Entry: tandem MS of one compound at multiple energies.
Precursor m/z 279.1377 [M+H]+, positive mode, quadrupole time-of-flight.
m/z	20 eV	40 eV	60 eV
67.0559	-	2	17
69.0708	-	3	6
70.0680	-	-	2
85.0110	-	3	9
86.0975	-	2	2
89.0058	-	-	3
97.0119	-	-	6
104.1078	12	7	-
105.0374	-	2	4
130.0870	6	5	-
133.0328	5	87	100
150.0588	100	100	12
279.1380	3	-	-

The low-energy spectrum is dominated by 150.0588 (C5H12NO2S+), the high-energy spectrum by 133.0328 (C5H9O2S+).
Assign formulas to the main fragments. 150.0588 C5H12NO2S+, 133.0328 C5H9O2S+, 104.1078 C5H14NO+, 67.0559 C5H7+. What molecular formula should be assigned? C11H22N2O4S. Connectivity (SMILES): CC(C)C(CO)NC(=O)NC1CCCS(=O)(=O)C1.
